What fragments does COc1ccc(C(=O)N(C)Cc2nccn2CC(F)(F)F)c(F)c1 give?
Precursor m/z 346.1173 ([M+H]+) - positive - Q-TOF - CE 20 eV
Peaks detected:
INTENSE at m/z 153.035 / 163.048 / 346.118.
CCS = 173.7
